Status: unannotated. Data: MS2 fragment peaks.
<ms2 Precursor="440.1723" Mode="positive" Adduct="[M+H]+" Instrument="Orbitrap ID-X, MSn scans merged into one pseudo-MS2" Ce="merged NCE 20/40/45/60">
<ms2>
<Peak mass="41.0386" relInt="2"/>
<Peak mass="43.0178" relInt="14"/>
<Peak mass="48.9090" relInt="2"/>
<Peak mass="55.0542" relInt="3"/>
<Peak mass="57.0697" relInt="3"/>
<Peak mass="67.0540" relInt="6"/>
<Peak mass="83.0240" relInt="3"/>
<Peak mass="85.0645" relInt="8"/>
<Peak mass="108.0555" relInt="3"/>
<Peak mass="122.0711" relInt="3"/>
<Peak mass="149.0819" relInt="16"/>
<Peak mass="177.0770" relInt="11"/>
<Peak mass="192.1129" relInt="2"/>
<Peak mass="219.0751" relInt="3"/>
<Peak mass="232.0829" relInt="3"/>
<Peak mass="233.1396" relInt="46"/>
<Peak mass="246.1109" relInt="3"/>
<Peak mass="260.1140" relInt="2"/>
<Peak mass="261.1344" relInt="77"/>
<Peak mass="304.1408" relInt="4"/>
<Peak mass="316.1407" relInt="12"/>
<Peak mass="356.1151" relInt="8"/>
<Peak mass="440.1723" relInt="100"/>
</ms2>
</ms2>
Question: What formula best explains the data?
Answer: C22H22FN5O4
Question: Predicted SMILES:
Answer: Cc1cn2c3c(=O)n(CC(=O)c4ccc(F)cc4)c(=O)n(C)c3nc2n1CC1CCCO1
